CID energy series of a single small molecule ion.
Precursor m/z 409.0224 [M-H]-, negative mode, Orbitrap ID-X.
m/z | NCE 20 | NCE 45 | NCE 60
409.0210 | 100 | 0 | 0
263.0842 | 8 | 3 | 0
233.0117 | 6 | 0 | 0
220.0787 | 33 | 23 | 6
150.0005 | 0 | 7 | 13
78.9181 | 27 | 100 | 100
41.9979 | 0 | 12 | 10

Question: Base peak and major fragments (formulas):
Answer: 41.9979 CNO-
Question: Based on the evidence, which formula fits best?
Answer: C17H19BrN2O3S
Question: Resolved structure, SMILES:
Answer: CCCC1CCc2c(sc(NC(=O)c3ccc(Br)o3)c2C(N)=O)C1
Question: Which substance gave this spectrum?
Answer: 5-bromo-N-(3-carbamoyl-6-propyl-4,5,6,7-tetrahydro-1-benzothiophen-2-yl)furan-2-carboxamide
